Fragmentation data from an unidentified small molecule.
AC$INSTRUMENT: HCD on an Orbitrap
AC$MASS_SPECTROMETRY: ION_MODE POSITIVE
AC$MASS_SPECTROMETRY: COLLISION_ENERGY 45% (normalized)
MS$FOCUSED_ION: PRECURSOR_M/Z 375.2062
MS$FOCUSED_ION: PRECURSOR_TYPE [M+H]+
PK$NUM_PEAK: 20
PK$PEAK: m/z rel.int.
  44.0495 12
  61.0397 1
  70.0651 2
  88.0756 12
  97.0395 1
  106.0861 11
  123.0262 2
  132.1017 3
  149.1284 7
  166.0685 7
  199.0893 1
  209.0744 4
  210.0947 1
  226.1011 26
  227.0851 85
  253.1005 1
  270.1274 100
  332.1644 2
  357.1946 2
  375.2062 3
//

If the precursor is [M+H]+, then M = 375.2062 - 1.0073 = 374.1989 Da.
Accurate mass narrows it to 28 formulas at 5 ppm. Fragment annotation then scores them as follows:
C14H24F2N8O2 -0.3 ppm, 84%
C16H30N4O4S +0.4 ppm, 99%
C24H26N2O2 -1.3 ppm, 84%
C15H32ClFN2O5 +1.5 ppm, 93%
C15H28FN6O2P -1.6 ppm, 84%
Since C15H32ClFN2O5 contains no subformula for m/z 166.0685, and C16H30N4O4S yields C9H12NS+, the latter is preferred.
Given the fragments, C16H30N4O4S is the most plausible formula (+0.4 ppm; RDBE 4).
Sub-formulas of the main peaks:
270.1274 C12H20N3O2S+, loss of C4H11NO2
227.0851 C10H15N2O2S+, loss of C6H16N2O2
226.1011 C10H16N3OS+, loss of C6H15NO3
88.0756 C4H10NO+, loss of C12H21N3O3S
44.0495 C2H6N+, loss of C14H25N3O4S
This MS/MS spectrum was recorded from NCCOCCOCCNC(=O)CCCCC1SCC2NC(=O)NC21, which has the formula C16H30N4O4S.
